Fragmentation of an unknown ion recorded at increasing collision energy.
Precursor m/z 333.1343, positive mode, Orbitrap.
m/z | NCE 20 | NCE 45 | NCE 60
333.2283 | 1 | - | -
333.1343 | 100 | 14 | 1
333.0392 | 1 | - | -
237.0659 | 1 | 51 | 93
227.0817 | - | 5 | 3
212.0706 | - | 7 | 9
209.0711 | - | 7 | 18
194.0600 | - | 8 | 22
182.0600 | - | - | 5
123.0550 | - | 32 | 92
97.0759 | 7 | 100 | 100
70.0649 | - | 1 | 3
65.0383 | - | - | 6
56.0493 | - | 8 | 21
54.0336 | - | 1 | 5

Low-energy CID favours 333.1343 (C19H17N4O2+), whereas high-energy CID favours 97.0759 (C5H9N2+).
How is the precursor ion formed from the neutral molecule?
[M+H]+
What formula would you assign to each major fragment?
237.0659 C14H9N2O2+, 209.0711 C13H9N2O+, 194.0600 C13H8NO+, 123.0550 C6H7N2O+, 97.0759 C5H9N2+
Anyone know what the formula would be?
C19H16N4O2
2D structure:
Cc1cc(C(=O)Nc2cccc(-c3nc4ccccc4o3)c2)n(C)n1
